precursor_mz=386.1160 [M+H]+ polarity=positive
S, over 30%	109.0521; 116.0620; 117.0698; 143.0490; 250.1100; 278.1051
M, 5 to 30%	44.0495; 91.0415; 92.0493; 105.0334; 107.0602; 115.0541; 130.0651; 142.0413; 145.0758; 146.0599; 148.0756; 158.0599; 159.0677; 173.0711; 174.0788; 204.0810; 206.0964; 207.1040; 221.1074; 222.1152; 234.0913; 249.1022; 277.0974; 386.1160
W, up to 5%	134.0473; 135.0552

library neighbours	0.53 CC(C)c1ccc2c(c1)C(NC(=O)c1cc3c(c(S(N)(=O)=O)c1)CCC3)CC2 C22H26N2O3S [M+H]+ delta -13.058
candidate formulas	C11H23N5O6S2 (-0.7 ppm), C19H19N3O4S (-2.3 ppm), C11H18ClF6N5O (-4.4 ppm); 68 CHNOPSFCl formulas within 5 ppm
formula	C19H19N3O4S
fragments	278.1051 C17H14N2O2+, 249.1022 C16H13N2O+, 173.0711 C10H9N2O+, 143.0490 C10H7O+, 142.0413 C10H6O+
smiles	CN(C)S(=O)(=O)c1ccc(C(=O)NCc2ccnc(-c3ccco3)c2)cc1
instrument	Orbitrap ID-X
collision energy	60% (normalized)
